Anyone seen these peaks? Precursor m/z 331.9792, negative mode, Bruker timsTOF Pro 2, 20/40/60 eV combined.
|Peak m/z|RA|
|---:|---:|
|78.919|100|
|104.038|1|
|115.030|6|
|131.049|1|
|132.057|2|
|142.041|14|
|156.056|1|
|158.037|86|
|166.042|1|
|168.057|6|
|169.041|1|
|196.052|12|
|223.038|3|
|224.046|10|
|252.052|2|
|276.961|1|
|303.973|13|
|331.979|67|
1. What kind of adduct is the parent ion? [M-H]-
2. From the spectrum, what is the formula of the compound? C12H8BrN5O2
3. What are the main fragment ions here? 78.919 Br-
4. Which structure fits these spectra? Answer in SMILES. O=C(Nc1cccc(-n2cnnn2)c1)c1ccc(Br)o1
